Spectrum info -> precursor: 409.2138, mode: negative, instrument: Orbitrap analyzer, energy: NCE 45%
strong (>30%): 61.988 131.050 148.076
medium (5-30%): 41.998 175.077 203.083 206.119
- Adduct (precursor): [M-H]-
- Determine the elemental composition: C24H30N2O4
- Marker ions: 41.998 = cyanate
- What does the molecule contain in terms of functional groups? phenol; urea; benzene ring
- Report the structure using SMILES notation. c1cc(OCC)ccc1C1(CNC(=O)NC2CCc3c(O)cccc32)CCOCC1
